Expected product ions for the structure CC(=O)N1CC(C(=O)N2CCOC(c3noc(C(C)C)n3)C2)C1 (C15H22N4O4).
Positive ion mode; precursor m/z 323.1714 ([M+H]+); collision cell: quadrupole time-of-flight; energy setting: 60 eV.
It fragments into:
70.029, 4
84.045, 11
86.060, 100
94.041, 2
94.065, 3
98.061, 36
99.055, 2
110.071, 5
128.052, 4
128.082, 66
140.053, 6
140.072, 4
